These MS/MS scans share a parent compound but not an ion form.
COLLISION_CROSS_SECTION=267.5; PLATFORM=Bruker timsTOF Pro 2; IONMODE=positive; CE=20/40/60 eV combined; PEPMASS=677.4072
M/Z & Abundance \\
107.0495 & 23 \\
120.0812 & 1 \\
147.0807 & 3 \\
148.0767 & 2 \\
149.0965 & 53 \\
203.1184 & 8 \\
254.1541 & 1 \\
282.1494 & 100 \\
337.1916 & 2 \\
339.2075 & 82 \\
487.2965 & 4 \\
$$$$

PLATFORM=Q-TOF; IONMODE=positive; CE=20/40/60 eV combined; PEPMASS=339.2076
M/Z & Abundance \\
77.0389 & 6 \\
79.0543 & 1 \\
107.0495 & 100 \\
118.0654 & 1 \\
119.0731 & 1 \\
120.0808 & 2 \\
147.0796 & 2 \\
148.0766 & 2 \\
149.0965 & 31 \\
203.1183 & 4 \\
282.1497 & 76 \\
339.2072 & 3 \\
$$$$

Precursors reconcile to 338.2000 from 677.4072 as [2M+H]+; 338.2003 from 339.2076 as [M+H]+.
FORMULA	C21H26N2O2
FRAGMENTS	from the [2M+H]+ precursor, 339.2075 C21H27N2O2+, 282.1494 C18H20NO2+, 203.1184 C12H15N2O+, 149.0965 C10H13O+, 107.0495 C7H7O+
SMILES	c1(OCCC)ccc(CNc2cc(C(=O)NC3CC3)ccc2C)cc1
